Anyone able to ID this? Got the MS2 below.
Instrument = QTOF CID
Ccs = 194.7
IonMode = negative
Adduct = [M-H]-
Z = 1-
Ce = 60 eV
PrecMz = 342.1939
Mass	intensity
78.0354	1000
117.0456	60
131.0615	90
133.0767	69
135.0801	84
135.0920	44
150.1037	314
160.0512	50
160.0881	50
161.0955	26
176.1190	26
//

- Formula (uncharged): C18H25N5O2
- SMILES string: COCCN(Cc1cccnc1)C(=O)Nc1cnc(C(C)(C)C)nc1
